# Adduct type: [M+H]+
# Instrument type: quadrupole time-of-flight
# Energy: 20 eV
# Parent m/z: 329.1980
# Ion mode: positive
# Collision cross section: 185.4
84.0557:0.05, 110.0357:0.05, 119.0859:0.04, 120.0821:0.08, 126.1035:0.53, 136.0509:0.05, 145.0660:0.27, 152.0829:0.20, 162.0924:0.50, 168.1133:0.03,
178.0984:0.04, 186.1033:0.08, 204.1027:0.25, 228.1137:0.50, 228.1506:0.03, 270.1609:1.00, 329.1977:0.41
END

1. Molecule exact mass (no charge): 328.1899
2. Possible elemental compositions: C11H24N10S (+0.3 ppm), C18H24N4O2 (+2.4 ppm), C15H28N4O2S (-7.8 ppm), C12H29ClN4O4 (+9.1 ppm), C11H29N4O5P (+9.6 ppm); 30 CHNOPSFCl formulas within 10 ppm
3. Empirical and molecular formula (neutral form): C18H24N4O2
4. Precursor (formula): C18H25N4O2+
5. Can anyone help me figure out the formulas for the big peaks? 270.1609 C16H20N3O+; 228.1137 C13H14N3O+; 204.1027 C12H14NO2+; 162.0924 C10H12NO+; 152.0829 C7H10N3O+; 145.0660 C10H9O+; 126.1035 C6H12N3+; 120.0821 C8H10N+
6. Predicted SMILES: CC(=O)NC(CC(=O)Nc1ccnn1C(C)C)c1ccc(C)cc1
